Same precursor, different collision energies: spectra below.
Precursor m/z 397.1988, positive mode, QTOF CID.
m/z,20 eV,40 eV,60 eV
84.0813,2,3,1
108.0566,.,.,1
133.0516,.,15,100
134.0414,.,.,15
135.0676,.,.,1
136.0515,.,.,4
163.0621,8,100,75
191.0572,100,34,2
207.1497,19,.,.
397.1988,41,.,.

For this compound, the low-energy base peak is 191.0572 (C8H7N4O2+) and the high-energy base peak is 133.0516 (C6H5N4+).
{"adduct": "[M+H]+", "formula": "C20H24N6O3", "name": "5-(2-{4-[(3-methoxyphenyl)amino]piperidin-1-yl}-2-oxoethyl)-1-methyl-1H,4H,5H-pyrazolo[3,4-d]pyrimidin-4-one", "smiles": "COc1cccc(NC2CCN(C(=O)Cn3cnc4c(cnn4C)c3=O)CC2)c1"}
